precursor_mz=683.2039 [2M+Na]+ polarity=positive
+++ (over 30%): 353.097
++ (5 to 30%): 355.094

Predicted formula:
C14H22N2O3S2
Instrument:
Bruker timsTOF Pro 2
CE:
40 eV
Collision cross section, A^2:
255.2
